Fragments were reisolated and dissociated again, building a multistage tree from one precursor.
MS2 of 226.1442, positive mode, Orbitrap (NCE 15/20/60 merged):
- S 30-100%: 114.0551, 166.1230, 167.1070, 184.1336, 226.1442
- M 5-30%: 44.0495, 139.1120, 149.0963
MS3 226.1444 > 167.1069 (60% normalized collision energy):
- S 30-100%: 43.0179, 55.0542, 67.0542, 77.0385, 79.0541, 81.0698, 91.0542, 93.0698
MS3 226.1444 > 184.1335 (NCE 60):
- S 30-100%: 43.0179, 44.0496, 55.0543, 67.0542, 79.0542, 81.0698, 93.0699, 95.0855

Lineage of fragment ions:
C12H20NO3+ -(C2H5NO)-> C10H15O2+
C12H20NO3+ -(C2H2O)-> C10H18NO2+
{"adduct": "[M+H-H2O]+", "formula": "C12H21NO4", "smiles": "CC(CCCCC(=O)C(C)NC(C)=O)C(=O)O", "name": "8-acetamido-2-methyl-7-oxononanoic acid"}
